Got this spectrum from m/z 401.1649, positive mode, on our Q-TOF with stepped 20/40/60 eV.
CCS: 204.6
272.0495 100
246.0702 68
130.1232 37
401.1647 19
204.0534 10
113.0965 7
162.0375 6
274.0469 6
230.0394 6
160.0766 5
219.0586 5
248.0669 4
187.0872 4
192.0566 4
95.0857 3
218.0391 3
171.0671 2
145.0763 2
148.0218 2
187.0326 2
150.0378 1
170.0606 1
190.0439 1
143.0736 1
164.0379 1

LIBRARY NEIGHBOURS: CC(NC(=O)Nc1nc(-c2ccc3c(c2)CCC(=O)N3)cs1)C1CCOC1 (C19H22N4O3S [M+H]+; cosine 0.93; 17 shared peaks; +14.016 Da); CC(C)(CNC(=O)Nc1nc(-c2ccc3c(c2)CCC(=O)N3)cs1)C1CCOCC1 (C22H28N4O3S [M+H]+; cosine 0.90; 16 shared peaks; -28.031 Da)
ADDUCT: [M+H]+
FORMULA: C20H24N4O3S
RDBE: 11
GROUPS: lactam; urea; benzene ring; thiazole
SMILES: c1cc2c(cc1-c1csc(NC(=O)NCC3(C)CCOCC3)n1)CCC(=O)N2
